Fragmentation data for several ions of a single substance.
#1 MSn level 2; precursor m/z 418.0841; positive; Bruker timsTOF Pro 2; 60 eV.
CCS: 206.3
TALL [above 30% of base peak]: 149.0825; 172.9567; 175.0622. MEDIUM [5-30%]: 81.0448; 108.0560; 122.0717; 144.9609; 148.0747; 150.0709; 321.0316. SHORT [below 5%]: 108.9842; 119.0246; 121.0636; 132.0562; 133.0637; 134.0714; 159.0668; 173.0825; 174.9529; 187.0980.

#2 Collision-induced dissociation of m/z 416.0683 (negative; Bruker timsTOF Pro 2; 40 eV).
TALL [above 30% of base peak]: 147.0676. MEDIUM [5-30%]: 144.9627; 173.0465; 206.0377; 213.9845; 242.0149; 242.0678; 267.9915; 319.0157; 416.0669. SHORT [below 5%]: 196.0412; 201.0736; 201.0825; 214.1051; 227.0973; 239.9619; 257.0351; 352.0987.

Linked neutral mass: 417.0768 from 418.0841 as [M+H]+, 417.0756 from 416.0683 as [M-H]-
Formula	C19H17Cl2N5O2
Fragments	from the [M+H]+ precursor, 175.0622 C8H7N4O+; 172.9567 C7H3Cl2O+; 149.0825 C7H9N4+; 144.9609 C6H3Cl2+; 81.0448 C4H5N2+
Smiles	Cc1nc2ccc(NC(=O)C3CCCN3C(=O)c3ccc(Cl)c(Cl)c3)cn2n1
